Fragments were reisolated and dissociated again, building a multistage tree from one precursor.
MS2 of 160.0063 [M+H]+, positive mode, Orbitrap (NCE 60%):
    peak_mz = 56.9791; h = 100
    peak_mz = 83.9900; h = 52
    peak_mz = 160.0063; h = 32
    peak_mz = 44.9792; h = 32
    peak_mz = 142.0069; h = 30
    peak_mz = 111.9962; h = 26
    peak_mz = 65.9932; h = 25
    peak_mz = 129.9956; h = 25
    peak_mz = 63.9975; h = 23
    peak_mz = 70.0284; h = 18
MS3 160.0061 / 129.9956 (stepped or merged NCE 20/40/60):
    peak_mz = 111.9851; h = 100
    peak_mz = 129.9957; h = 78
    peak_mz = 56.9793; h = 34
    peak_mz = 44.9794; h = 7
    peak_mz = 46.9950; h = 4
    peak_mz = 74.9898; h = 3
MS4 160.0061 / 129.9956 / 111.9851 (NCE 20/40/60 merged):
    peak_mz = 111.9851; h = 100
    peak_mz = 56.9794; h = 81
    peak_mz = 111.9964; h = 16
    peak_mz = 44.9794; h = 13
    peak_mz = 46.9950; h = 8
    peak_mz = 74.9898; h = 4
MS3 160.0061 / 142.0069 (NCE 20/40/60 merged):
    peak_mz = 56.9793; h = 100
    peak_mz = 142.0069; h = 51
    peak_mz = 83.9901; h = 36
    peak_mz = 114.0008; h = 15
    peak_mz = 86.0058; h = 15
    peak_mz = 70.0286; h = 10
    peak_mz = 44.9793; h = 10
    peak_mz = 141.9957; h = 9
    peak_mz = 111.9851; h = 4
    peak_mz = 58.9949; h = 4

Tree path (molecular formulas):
C5H6NO3S+, minus CH2O gives C4H4NO2S+, minus H2O gives C4H2NOS+
Proposed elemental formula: C5H5NO3S. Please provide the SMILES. O=C(O)c1csc(CO)n1.
